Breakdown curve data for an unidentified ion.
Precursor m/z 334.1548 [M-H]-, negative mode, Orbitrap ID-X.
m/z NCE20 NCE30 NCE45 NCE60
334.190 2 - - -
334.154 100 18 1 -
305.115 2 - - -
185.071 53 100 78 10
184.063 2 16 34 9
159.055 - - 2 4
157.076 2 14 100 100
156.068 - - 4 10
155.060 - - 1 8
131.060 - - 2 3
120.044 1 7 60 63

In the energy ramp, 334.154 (C20H20N3O2-) starts as the base peak and 157.076 (C10H9N2-) ends as it.
Question: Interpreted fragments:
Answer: 185.071 C11H9N2O-; 184.063 C11H8N2O-; 157.076 C10H9N2-; 120.044 C7H6NO-
Question: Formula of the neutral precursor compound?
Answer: C20H21N3O2
Question: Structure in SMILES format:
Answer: CCOc1ccc(N2CC(c3nc4ccc(C)cc4[nH]3)CC2=O)cc1
